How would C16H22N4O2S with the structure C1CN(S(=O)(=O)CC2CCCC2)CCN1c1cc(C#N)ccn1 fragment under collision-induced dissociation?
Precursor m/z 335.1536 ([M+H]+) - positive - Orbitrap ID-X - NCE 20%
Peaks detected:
55.054 18%
68.049 4%
69.057 9%
83.085 42%
120.056 3%
146.071 6%
189.114 35%
217.054 3%
335.154 100%
